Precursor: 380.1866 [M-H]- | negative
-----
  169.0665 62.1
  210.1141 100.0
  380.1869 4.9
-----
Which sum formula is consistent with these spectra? C23H27NO4. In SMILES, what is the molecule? O=C(O)CCC1CCCN(C(=O)CCOc2ccccc2-c2ccccc2)C1. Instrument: Bruker timsTOF Pro 2. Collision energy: 20 eV. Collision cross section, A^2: 195.6.
